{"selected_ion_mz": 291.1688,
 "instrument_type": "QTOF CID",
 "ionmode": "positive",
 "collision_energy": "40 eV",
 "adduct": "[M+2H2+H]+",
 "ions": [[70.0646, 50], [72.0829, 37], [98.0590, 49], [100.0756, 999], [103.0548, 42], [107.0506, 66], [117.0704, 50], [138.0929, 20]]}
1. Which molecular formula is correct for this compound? C14H17F3N2O
2. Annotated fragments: 117.0704 C9H9+; 107.0506 C7H7O+; 100.0756 C5H10NO+; 72.0829 C4H10N+; 70.0646 C4H8N+
3. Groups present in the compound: amide; primary amine; benzene ring; pyrrolidine; trifluoromethyl
4. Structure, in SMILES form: NC1CCN(C(=O)CCc2ccc(C(F)(F)F)cc2)C1
